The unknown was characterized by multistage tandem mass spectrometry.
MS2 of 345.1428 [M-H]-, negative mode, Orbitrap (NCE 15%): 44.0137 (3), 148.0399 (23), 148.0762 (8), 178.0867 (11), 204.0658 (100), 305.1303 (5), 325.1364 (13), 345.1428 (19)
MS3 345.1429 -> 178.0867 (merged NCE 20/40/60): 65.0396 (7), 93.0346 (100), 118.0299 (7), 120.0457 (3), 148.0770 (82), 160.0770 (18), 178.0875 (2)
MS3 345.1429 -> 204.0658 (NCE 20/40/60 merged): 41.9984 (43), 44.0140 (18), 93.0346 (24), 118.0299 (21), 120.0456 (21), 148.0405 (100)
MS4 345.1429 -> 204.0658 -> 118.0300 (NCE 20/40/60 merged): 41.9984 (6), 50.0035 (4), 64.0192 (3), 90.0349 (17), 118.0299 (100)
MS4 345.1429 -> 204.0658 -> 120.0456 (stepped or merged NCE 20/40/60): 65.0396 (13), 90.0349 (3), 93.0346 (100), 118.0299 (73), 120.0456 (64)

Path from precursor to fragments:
C16H20F3N2O3- -(C6H8F3NO)-> C10H12NO2-
C16H20F3N2O3- -(C5H10F3N)-> C11H10NO3- -(C4H6O2)-> C7H4NO-
C16H20F3N2O3- -(C5H10F3N)-> C11H10NO3- -(C4H4O2)-> C7H6NO-
Formula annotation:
C16H21F3N2O3
Assigned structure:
c1cccc2c1OCC(CO)C2NC(=O)NC(C(C)C)C(F)(F)F
